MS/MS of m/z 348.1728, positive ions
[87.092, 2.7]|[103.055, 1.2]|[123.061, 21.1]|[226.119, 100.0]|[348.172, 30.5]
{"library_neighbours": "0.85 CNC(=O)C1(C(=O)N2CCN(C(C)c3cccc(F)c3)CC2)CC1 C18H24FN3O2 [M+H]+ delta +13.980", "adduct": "[M+H]+", "candidate_formulas": "C11H22FN9OS (+0.9 ppm), C9H24F2N7O3P (+2.6 ppm), C18H22FN3O3 (+2.9 ppm), C18H22F5N (-4.9 ppm), C14H26F4NO2P (+5.2 ppm); 52 CHNOPSFCl formulas within 10 ppm", "formula": "C18H22FN3O3", "fragments": "226.119 C10H16N3O3+, 123.061 C8H8F+", "name": "1-(2-{4-[1-(2-fluorophenyl)ethyl]piperazin-1-yl}-2-oxoethyl)pyrrolidine-2,5-dione", "smiles": "CC(c1ccccc1F)N1CCN(C(=O)CN2C(=O)CCC2=O)CC1", "instrument": "Bruker timsTOF Pro 2", "collision_energy": "20 eV", "ccs": "177.7"}
